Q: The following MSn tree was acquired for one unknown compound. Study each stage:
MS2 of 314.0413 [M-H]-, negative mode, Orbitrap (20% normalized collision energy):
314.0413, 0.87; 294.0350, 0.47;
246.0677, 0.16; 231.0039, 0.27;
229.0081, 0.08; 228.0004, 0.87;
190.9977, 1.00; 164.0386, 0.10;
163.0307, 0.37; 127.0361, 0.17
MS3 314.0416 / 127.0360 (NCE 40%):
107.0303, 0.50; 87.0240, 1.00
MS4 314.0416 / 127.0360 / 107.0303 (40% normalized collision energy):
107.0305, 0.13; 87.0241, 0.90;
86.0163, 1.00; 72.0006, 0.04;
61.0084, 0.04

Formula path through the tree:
C12H10F2N3O3S-, minus C5H5N3O3S gives C7H5F2-, minus FH gives C7H4F-
From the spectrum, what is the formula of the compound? C12H11F2N3O3S. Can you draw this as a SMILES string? Cc1cc(F)c(S(=O)(=O)Nc2nnc(C3CC3)o2)cc1F.
